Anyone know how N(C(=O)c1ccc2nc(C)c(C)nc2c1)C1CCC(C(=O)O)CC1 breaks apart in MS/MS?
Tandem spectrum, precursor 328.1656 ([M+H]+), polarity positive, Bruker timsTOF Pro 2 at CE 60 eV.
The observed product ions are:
> 77.0396;10
> 92.0498;6
> 103.0549;5
> 117.0453;7
> 117.0575;7
> 118.0656;22
> 119.0625;7
> 130.0662;14
> 142.0529;20
> 156.0679;10
> 157.0766;100
> 159.0922;59
> 184.0876;9
> 185.0745;14
> 202.0981;60
